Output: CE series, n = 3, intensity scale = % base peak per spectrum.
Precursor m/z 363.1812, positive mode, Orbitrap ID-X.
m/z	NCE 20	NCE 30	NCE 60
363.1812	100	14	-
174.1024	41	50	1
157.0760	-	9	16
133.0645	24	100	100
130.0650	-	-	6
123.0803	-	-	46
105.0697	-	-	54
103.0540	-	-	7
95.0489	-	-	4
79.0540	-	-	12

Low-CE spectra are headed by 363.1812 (C21H23N4O2+); high-CE spectra are headed by 133.0645 (C9H9O+).
1. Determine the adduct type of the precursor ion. [M+H]+
2. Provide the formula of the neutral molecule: C21H22N4O2
3. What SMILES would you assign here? Cc1cc(C)cc(C(=O)NCC(=O)NCc2ccccc2-n2ccnc2)c1
